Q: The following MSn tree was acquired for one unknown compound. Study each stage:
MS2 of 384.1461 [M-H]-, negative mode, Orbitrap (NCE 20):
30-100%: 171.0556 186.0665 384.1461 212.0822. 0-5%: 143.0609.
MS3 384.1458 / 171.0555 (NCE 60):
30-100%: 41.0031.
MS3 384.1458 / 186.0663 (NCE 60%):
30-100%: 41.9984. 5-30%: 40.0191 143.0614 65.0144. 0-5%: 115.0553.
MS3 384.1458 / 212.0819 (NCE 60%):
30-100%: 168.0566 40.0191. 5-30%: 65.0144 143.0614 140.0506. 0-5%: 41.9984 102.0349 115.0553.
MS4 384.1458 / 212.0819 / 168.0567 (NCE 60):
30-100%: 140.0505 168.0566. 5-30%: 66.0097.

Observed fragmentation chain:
C22H18N5O2-, minus C12H11N3O gives C10H7N2O-
C22H18N5O2-, minus C12H10N2O gives C10H8N3O-
C22H18N5O2-, minus C10H8N2O gives C12H10N3O-, minus C2H4O gives C10H6N3-
Question: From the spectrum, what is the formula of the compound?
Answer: C22H19N5O2
Question: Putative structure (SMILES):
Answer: O=C(NCCn1nc(-c2ccccc2)ccc1=O)c1cc(-c2ccccc2)n[nH]1
